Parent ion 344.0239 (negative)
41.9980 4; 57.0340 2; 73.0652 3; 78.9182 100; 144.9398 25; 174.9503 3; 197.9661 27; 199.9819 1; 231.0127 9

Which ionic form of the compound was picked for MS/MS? [M-H]-
Which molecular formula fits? C12H16BrN3O4
Peak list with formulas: 197.9661 C6H5BrN3-, 144.9398 C3H2BrN2-, 78.9182 Br-, 73.0652 C4H9O-, 41.9980 CNO-
Any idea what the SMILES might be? CC(C)(C)OC(=O)N1CCn2c(nc(Br)c2C(=O)O)C1
MS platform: Orbitrap ID-X
Collision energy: 60% (normalized)
